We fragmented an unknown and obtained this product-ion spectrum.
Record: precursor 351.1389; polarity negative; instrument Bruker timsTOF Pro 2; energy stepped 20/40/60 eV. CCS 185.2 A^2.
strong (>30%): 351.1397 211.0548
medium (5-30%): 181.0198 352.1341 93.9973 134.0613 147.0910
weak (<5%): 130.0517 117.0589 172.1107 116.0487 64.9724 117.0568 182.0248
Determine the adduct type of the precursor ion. [M-H]-
Best-fit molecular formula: C17H24N2O4S
Structure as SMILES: CNS(=O)(=O)c1ccc2c(c1)N(C(=O)C1OCCC1C(C)C)CC2
